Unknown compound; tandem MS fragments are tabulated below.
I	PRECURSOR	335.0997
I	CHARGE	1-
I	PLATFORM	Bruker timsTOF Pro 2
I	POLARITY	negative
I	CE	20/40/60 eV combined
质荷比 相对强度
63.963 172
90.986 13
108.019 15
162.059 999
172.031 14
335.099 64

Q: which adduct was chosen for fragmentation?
[M-H]-
Assign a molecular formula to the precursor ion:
C12H17F2N4O3S-
Assign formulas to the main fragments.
162.059 C6H12NO2S-; 63.963 O2S-
Fragment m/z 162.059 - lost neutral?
C6H5F2N3O
Empirical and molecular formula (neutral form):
C12H18F2N4O3S
Unsaturation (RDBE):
5
Substructures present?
sulfone; urea; pyrazole
Suggested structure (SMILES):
CC1CN(C(=O)Nc2cnn(CC(F)F)c2)CCS(=O)(=O)C1
